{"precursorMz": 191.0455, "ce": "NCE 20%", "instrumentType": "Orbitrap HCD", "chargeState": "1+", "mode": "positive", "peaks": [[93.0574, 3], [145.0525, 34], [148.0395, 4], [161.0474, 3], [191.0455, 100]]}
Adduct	[M+H]+
Formula	C9H6N2O3
Fragments	145.0525 C9H7NO+
Neutral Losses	NO2 (a nitro radical) to 145.0525
Class	Nitroquinolines and derivatives
Smiles	c1cc([N+](=O)[O-])c2cccnc2c1O
Name	Nitroxoline
